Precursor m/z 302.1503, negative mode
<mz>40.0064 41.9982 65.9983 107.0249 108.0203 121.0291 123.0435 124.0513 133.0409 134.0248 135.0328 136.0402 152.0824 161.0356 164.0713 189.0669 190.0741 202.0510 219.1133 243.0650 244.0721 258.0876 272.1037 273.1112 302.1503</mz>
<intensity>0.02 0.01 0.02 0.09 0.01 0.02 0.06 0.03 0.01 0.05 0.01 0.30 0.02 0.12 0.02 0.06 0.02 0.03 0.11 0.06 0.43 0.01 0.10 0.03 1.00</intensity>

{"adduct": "[M-H]-", "candidate_formulas": "C11H22ClN7O (+0.5 ppm), C10H22N7O2P (+1.0 ppm), C16H21N3O3 (-2.4 ppm), C16H24ClF2N (+3.4 ppm), C9H21N9OS (-4.6 ppm); 11 CHNOPSFCl formulas within 5 ppm", "formula": "C16H21N3O3", "groups": "benzene ring, pyrimidine", "smiles": "CCOc1ccc(CNc2nc(=O)cc(C)[nH]2)cc1OCC", "instrument": "Orbitrap ID-X", "collision_energy": "merged NCE 20/45/60"}
